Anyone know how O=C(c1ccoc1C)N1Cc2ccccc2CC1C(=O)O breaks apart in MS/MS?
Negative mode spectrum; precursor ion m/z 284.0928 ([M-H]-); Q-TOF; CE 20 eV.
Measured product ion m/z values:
124.0404;2(C6H6NO2-) 158.0614;3(C10H8NO-) 198.0926;12(C13H12NO-) 210.0920;5(C14H12NO-) 212.1076;10(C14H14NO-) 222.0929;2(C15H12NO-) 225.0793;3(C14H11NO2-) 240.1031;100(C15H14NO2-) 284.0930;34(C16H14NO4-)
